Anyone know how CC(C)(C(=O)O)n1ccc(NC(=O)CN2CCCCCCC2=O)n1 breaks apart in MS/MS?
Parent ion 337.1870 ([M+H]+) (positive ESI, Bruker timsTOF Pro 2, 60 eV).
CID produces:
70.0660:90[C4H8N+] 79.0554:55[C6H7+] 81.0584:31[C5H7N+] 81.0709:111[C6H9+] 83.0863:83[C6H11+] 84.0819:88[C5H10N+] 94.0656:38[C6H8N+] 95.0863:58[C7H11+] 96.0814:301[C6H10N+] 99.0814:28[C6H11O+] 112.1127:999[C7H14N+] 140.1077:276[C8H14NO+]
Collision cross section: 181.5
